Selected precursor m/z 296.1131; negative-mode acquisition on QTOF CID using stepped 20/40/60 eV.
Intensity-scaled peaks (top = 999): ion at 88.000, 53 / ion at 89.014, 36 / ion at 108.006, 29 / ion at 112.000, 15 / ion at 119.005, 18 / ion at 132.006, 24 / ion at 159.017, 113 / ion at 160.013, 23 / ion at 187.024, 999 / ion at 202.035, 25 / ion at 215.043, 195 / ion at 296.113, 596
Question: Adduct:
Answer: [M-H]-
Question: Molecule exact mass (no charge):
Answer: 297.1201
Question: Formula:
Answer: C13H14F3N5
Question: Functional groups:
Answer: trifluoromethyl
Question: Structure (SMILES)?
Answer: C(Nc1ccc2nnc(C(F)(F)F)n2n1)C1CC=CCC1
